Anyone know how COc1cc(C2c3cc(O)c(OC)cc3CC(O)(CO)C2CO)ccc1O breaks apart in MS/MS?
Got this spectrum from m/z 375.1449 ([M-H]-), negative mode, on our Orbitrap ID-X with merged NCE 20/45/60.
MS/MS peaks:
strong (>30%): 375.143
medium (5-30%): 257.081 241.050 256.073 189.055 109.029 203.071 360.119
